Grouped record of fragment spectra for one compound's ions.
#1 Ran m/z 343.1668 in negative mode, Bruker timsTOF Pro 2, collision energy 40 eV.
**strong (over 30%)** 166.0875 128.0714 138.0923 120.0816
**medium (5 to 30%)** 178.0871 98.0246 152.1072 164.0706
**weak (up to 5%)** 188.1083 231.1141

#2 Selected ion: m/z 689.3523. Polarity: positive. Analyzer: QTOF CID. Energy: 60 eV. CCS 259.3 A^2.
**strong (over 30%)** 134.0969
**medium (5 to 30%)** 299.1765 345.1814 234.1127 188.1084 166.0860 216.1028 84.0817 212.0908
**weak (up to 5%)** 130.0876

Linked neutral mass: 344.1741 from 343.1668 as [M-H]-, 344.1725 from 689.3523 as [2M+H]+
FORMULA: C19H24N2O4
FRAGMENTS: from the [M-H]- precursor, 178.0871 C10H12NO2-; 166.0875 C9H12NO2-; 138.0923 C8H12NO-; 128.0714 C6H10NO2-; 120.0816 C8H10N-
SMILES: Cc1cccc(N2CC(C(=O)NC3(C(=O)O)CCCC3)CC2=O)c1C
